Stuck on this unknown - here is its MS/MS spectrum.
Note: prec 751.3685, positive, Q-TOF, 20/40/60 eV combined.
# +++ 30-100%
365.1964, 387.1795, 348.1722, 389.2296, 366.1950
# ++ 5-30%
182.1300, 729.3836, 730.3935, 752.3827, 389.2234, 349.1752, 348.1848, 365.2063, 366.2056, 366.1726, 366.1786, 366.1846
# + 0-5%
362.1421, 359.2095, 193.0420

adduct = [2M+Na]+
formula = C21H24N4O2
smiles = NC(=O)c1ccn(-c2ccc(NC(=O)C3C4CC5CC(C4)CC3C5)cc2)n1
name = 1-[4-(adamantane-2-amido)phenyl]-1H-pyrazole-3-carboxamide
